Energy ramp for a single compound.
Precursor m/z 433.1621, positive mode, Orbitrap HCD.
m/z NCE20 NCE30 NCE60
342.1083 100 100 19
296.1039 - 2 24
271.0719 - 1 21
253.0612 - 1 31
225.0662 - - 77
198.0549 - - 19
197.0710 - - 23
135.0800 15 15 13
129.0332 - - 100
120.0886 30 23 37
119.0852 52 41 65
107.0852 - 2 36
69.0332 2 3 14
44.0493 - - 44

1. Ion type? [M+H]+
2. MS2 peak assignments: 253.0612 C14H9N2O3+; 225.0662 C13H9N2O2+; 197.0710 C12H9N2O+; 129.0332 C9H5O+; 44.0493 C2H6N+
3. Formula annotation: C22H20N6O4
4. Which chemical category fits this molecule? Organic oxygen compounds > Organooxygen compounds > Ethers
5. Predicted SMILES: c1nc(C(=O)N(C)C)ncc1Oc1cc(C(=O)Nc2cnc(C)cn2)cc2oc(C)cc12
